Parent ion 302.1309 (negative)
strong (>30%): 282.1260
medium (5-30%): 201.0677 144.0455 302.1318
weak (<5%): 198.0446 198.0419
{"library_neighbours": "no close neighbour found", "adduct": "[M-H]-", "candidate_formulas": "C16H18FN3O2 (-0.4 ppm), C7H20F2N7O2P (-0.8 ppm), C18H22ClNO (-2.7 ppm), C15H23ClFNO2 (-6.5 ppm); 28 CHNOPSFCl formulas within 10 ppm", "formula": "C16H18FN3O2", "neutral_losses": "FH (hydrogen fluoride) to 282.1260", "smiles": "CNCC1CC(F)CN1C(=O)c1cc2ccccc2c(=O)[nH]1", "instrument": "Bruker timsTOF Pro 2", "collision_energy": "20 eV", "ccs": "169.3"}
